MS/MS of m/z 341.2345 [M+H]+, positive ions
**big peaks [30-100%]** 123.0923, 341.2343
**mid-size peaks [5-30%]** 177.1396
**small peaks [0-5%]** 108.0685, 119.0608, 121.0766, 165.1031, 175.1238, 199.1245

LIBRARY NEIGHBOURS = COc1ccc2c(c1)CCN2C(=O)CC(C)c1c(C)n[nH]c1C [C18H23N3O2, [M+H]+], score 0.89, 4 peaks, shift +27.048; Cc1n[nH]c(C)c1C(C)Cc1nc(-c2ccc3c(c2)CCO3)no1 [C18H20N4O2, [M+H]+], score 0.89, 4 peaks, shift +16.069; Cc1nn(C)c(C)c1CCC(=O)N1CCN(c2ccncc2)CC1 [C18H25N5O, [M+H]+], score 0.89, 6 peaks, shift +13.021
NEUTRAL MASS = 340.2263
FORMULA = C20H28N4O
GROUPS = amide; aniline nitrogen; benzene ring; piperidine; pyrazole
SMILES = Cc1nn(C)c(C)c1CCC(=O)Nc1ccccc1N1CCCCC1
INSTRUMENT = Bruker timsTOF Pro 2
COLLISION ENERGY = 20/40/60 eV combined
CCS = 180.4
